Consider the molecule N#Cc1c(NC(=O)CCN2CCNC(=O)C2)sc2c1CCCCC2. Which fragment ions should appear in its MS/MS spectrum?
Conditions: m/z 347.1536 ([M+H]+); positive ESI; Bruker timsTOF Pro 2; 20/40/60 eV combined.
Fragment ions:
strong (30-100%): 113.072 [C5H9N2O+] / 347.154 [C17H23N4O2S+] / 85.076 [C4H9N2+] / 319.160 [C16H23N4OS+]
Collision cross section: 186.5
